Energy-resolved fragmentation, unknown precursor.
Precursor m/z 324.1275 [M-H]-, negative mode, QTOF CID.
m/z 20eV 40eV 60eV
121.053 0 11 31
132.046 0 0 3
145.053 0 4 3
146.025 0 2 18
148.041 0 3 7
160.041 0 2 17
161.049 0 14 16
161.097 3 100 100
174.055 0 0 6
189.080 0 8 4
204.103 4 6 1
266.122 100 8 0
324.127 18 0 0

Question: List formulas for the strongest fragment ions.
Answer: 266.122 C14H20NO2S-; 161.049 C9H7NO2-; 160.041 C9H6NO2-; 146.025 C8H4NO2-; 121.053 C7H7NO-
Question: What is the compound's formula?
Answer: C16H23NO4S
Question: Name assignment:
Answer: 2-{4-[2-(ethylsulfanyl)-3-methylbutanamido]-3-methylphenoxy}acetic acid
Question: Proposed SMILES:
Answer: C(=O)(O)COc1ccc(NC(=O)C(SCC)C(C)C)c(C)c1
